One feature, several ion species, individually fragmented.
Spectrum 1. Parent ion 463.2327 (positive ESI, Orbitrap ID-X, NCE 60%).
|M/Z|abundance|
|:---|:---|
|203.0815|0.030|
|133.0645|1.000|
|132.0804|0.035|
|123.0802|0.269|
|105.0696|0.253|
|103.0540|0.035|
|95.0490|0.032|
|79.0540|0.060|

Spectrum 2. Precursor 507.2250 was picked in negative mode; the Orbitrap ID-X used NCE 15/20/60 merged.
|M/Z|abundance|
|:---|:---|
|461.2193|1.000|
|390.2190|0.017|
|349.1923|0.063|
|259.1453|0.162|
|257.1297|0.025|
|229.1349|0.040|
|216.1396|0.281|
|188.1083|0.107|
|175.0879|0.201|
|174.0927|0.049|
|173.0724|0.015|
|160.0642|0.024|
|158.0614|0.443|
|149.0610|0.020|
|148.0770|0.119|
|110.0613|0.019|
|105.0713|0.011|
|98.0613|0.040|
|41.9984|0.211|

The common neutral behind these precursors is 462.2254 from 463.2327 as [M+H]+, 462.2268 from 507.2250 as [M+HCOO]-.
1. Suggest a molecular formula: C26H30N4O4
2. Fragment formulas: from the [M+HCOO]- precursor, 461.2193 C26H29N4O4-; 216.1396 C14H18NO-; 175.0879 C10H11N2O-; 158.0614 C10H8NO-; 41.9984 CNO-
3. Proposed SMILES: Cc1cc(C)cc(C(=O)N2CCCC(C(=O)NCc3cccc(C4(C)NC(=O)NC4=O)c3)C2)c1
